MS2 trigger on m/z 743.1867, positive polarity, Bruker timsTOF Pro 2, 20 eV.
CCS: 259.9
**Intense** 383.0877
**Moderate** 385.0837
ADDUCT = [2M+Na]+
FORMULA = C15H21FN2O3S2
